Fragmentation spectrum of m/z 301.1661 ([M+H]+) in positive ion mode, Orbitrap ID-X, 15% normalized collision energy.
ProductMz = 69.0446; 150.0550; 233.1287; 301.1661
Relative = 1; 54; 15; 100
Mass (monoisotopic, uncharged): 300.1586. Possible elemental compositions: C8H22ClFN8O (-0.3 ppm), C16H20N4O2 (+0.7 ppm), C9H20N10S (-1.6 ppm), C10H26Cl2N6 (-2.6 ppm); 13 CHNOPSFCl formulas within 5 ppm. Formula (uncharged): C16H20N4O2. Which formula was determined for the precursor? C16H21N4O2+. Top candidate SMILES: COc1nc(C)ccc1C(=O)N1CCC(n2ccnc2)CC1.
